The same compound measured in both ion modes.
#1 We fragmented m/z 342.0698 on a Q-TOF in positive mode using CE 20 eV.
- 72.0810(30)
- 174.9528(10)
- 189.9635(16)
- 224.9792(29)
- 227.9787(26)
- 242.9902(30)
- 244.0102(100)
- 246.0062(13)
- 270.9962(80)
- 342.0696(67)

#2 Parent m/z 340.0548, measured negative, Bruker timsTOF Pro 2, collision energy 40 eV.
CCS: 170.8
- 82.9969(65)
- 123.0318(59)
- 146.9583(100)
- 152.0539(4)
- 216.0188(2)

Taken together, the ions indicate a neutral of 341.0625 from 342.0698 as [M+H]+; 341.0621 from 340.0548 as [M-H]-.
Question: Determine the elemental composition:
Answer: C12H15N5O3S2
Question: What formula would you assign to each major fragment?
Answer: from the [M-H]- precursor, 146.9583 C4H3O2S2-; 123.0318 C4H3N4O-; 82.9969 C4H3S-
Question: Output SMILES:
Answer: O=C(NCc1c[nH]nn1)c1sccc1S(=O)(=O)N1CCCC1
